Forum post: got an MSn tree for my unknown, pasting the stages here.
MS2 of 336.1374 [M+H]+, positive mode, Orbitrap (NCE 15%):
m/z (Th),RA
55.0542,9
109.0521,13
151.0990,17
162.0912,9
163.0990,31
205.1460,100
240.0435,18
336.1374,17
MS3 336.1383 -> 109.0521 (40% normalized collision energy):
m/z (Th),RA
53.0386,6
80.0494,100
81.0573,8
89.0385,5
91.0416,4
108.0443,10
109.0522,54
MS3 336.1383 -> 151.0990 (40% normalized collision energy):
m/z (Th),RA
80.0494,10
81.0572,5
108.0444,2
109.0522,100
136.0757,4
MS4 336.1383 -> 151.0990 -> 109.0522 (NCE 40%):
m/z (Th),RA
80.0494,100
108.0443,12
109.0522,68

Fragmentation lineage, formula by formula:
C16H22N3O3S+ -(C10H15N2O2S)-> C6H7NO+
C16H22N3O3S+ -(C7H9N2O2S)-> C9H13NO+ -(C3H6)-> C6H7NO+
Identify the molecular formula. C16H21N3O3S. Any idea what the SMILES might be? c1(NS(=O)(=O)c2ccnn2C2CCC2)ccccc1OC(C)C.
